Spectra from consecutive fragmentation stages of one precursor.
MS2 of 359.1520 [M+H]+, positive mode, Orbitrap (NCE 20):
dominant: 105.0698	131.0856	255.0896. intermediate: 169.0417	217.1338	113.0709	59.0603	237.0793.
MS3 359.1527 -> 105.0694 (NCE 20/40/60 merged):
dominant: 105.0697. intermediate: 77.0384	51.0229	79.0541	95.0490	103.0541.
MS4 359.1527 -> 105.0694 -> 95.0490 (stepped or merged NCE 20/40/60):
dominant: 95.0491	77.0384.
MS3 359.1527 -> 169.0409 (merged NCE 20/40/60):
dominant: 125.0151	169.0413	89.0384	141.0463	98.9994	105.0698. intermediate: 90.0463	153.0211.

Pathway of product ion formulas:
C20H24ClN2O2+ -(C12H15ClN2O2)-> C8H9+
C20H24ClN2O2+ -(C11H14N2O)-> C9H10ClO+
{"formula": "C20H23ClN2O2", "smiles": "Cc1cc(OC(C)C(=O)NN=CCC(C)c2ccccc2)ccc1Cl"}
